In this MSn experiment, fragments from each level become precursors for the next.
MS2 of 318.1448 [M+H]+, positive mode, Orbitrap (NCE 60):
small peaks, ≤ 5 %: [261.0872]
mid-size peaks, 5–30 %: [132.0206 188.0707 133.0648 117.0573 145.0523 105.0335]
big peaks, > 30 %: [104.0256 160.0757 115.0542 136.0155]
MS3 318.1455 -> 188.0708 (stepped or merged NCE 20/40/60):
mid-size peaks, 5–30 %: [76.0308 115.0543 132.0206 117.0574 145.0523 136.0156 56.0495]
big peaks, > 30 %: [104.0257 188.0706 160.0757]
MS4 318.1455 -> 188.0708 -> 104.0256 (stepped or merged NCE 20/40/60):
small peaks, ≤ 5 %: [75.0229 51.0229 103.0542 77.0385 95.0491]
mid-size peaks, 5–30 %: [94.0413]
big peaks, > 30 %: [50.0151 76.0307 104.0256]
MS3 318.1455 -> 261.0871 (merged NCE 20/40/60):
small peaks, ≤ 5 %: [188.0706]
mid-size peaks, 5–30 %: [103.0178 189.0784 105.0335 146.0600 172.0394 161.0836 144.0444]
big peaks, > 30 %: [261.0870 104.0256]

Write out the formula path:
C16H20N3O4+ -(C5H10N2O2)-> C11H10NO2+ -(C4H6NO)-> C7H4O+
C16H20N3O4+ -(C3H7N)-> C13H13N2O4+
Chemical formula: C16H19N3O4
Structure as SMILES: c1(C(=O)NC2CC2)ccc(C(=O)N2CCOC(C(N)=O)C2)cc1
